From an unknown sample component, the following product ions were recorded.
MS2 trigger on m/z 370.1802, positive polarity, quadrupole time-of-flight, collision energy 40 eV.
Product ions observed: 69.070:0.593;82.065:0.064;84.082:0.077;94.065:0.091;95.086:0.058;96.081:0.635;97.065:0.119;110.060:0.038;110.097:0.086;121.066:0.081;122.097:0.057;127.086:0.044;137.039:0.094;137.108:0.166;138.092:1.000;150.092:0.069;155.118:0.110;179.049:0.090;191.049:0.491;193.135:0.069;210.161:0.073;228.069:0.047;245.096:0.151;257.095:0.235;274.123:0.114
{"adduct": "[M+H]+", "precursor_ion": "C17H28N3O4S+", "formula": "C17H27N3O4S", "rdbe": "6", "smiles": "C1CCC12NC(=O)CCC2NS(=O)(=O)C1CN(C(=O)C2CCCC2)C1"}
